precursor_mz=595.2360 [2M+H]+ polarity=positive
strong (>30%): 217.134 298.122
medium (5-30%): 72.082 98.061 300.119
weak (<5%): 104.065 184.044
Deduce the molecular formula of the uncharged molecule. C13H19N3O3S. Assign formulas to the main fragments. 298.122 C13H20N3O3S+, 217.134 C13H17N2O+, 98.061 C5H8NO+, 72.082 C4H10N+. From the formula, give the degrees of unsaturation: 6. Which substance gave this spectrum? N-{[4-(sulfamoylmethyl)phenyl]methyl}pyrrolidine-1-carboxamide. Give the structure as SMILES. NS(=O)(=O)Cc1ccc(CNC(=O)N2CCCC2)cc1. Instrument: Bruker timsTOF Pro 2. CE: 20/40/60 eV combined. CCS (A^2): 223.5.
